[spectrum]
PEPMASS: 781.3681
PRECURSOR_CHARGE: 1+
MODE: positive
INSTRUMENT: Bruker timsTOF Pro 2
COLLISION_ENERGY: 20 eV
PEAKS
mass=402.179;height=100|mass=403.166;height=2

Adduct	[2M+Na]+
Neutral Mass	379.1896
Formula	C22H25N3O3
